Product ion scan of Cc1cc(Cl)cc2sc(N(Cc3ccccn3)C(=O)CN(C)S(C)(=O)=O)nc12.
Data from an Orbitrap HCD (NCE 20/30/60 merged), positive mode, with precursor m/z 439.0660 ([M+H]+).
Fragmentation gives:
{"masses": [44.049,93.057,110.060,122.027,198.001,254.075,273.026,290.053,302.053,359.073,360.081,439.066], "heights": [218,93,157,452,113,48,275,1000,196,90,89,363], "label": ["C2H6N+","C6H7N+","","C3H8NO2S+","","C14H12N3S+","","C14H13ClN3S+","C15H13ClN3S+","C17H16ClN4OS+","","C18H20ClN4O3S2+"]}
